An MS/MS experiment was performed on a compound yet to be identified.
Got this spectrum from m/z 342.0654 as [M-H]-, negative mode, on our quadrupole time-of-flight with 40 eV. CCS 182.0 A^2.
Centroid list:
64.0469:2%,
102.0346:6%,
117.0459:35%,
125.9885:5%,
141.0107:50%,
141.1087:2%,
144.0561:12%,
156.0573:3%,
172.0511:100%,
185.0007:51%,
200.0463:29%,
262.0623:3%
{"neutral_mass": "343.0724", "formula": "C17H14ClN3O3", "groups": "ester; methoxy; aniline nitrogen; benzene ring; pyrimidine; aryl chloride", "smiles": "COc1ccc(C(=O)OCc2nc(N)c3ccccc3n2)c(Cl)c1"}
